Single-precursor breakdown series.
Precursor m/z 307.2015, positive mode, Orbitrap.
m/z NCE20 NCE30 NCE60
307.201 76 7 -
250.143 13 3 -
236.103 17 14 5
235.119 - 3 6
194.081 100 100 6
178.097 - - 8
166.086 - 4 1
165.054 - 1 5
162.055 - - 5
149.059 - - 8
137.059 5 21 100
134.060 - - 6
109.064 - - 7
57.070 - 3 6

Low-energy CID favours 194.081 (C10H12NO3+), whereas high-energy CID favours 137.059 (C8H9O2+).
1. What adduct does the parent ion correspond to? [M+H]+
2. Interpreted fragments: 250.143 C14H20NO3+; 194.081 C10H12NO3+; 137.059 C8H9O2+
3. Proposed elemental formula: C17H26N2O3
4. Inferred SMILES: C1(NCc2cccc(OC)c2OCC(=O)NC(C)(C)C)CC1
